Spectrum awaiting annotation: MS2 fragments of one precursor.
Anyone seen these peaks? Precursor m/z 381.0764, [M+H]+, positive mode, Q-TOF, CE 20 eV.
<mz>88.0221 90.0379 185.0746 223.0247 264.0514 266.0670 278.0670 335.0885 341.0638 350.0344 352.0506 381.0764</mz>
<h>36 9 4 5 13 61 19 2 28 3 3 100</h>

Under [M+H]+, neutral M equals 381.0764 - 1.0073 = 380.0691 Da.
Of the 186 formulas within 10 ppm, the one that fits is C14H16ClF3N4OS (+1.5 ppm, RDBE 7).
Assigned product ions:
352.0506 C13H14ClF3N3OS+, loss of CH3N
341.0638 C14H15ClFN4OS+, loss of F2H2
278.0670 C11H12ClF3N3+, loss of C3H5NOS
266.0670 C10H12ClF3N3+, loss of C4H5NOS
264.0514 C10H10ClF3N3+, loss of C4H7NOS
223.0247 C8H7ClF3N2+, loss of C6H10N2OS
185.0746 C8H13N2OS+, loss of C6H4ClF3N2
90.0379 C3H8NS+, loss of C11H9ClF3N3O
88.0221 C3H6NS+, loss of C11H11ClF3N3O
Fragment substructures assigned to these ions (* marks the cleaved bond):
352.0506 *SCC(*)C(=O)N1CCN(c2ncc(C(F)(F)F)cc2Cl)CC1
266.0670 *N1CCN(c2ncc(C(F)(F)F)cc2Cl)CC1
264.0514 *N1CCN(c2ncc(C(F)(F)F)cc2Cl)CC1
185.0746 *CCN(CC*)C(=O)C1CSCN1
With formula C14H16ClF3N4OS, the structure that explains the spectrum is O=C(C1CSCN1)N1CCN(c2ncc(C(F)(F)F)cc2Cl)CC1.
